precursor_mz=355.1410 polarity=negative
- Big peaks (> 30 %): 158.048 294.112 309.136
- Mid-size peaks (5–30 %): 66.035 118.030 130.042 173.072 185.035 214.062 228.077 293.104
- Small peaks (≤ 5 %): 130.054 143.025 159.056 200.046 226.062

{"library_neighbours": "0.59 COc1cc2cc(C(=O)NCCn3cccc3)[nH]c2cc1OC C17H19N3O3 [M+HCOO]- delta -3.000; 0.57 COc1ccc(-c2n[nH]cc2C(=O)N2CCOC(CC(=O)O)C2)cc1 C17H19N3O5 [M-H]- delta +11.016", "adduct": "[M+HCOO]-", "candidate_formulas": "C17H18N4O2 (-0.6 ppm), C10H18N10S (-2.8 ppm), C12H21F3N4S (-3.6 ppm); 18 CHNOPSFCl formulas within 5 ppm", "formula": "C17H18N4O2", "smiles": "COc1ccc(-c2[nH]ncc2C(=O)NCCn2cccc2)cc1", "instrument": "Orbitrap ID-X, MSn scans merged into one pseudo-MS2", "collision_energy": "merged NCE 20/40/45/60"}
